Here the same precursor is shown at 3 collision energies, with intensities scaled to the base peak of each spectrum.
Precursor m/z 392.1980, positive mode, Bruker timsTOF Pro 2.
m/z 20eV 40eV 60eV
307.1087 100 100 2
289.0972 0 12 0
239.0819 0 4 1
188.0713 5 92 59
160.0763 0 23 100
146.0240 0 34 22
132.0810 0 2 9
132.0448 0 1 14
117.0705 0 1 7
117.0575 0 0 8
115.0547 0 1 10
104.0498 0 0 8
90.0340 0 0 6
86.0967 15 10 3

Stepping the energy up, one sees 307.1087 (C18H15N2O3+) lose its lead to 160.0763 (C10H10NO+).
1. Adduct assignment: [M+H]+
2. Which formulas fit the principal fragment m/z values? 307.1087 C18H15N2O3+; 289.0972 C18H13N2O2+; 188.0713 C11H10NO2+; 160.0763 C10H10NO+; 146.0240 C8H4NO2+; 132.0448 C8H6NO+; 86.0967 C5H12N+
3. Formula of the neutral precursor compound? C23H25N3O3
4. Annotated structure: C1(NC(=O)c2ccccc2NC(=O)c2cccc(N3CCCC3=O)c2)CCCC1
5. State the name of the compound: N-[2-(cyclopentylcarbamoyl)phenyl]-3-(2-oxopyrrolidin-1-yl)benzamide
